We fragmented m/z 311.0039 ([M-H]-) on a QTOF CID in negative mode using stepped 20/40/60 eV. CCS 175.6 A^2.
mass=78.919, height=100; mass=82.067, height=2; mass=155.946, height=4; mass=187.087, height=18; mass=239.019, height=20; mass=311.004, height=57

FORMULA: C12H13BrN2O3
FRAGMENTS: 239.019 C10H12BrN2-; 187.087 C11H11N2O-; 155.946 C5H3BrN-; 78.919 Br-
DIAGNOSTIC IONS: 78.919 = bromide
RDBE: 7
SMILES: O=C(O)C1CCCCN1C(=O)c1ccc(Br)cn1
